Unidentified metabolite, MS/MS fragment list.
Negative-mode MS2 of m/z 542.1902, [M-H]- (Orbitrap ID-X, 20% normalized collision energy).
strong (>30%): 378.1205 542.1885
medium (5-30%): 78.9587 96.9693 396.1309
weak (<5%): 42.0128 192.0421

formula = C23H34N3O10P
smiles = c12ccccc1[nH]cc2CC(NC(=O)C(CC(C)C)NP(=O)(O)OC1OC(C)C(O)C(O)C1O)C(=O)O
name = phosphoramidon
main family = Streptomycetaceae
